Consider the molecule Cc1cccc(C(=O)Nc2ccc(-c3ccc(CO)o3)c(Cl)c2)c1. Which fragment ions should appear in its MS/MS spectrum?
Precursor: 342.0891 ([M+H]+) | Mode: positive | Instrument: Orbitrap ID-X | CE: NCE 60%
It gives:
65.0382 (3) C5H5+,
91.0538 (27) C7H7+,
109.0644 (27),
119.0487 (100) C8H7O+,
222.0320 (2) C11H9ClNO2+
